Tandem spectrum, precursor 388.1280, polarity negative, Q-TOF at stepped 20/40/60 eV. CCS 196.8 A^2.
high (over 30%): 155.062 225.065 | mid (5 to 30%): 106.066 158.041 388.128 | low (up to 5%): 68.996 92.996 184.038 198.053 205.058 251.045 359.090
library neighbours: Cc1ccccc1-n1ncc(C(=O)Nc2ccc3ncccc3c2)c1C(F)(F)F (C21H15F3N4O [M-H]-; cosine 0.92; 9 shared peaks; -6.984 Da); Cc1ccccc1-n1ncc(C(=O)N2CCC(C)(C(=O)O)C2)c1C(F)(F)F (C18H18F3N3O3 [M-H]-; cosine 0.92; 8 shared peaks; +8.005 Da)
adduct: [M-H]-
formula: C20H18F3N3O2
fragments: 359.090 C18H12F3N3O2-, 251.045 C12H6F3N2O-, 225.065 C11H8F3N2-, 155.062 C10H7N2-, 106.066 C7H8N-
smiles: CCOc1ccc(NC(=O)c2cnn(-c3ccccc3C)c2C(F)(F)F)cc1
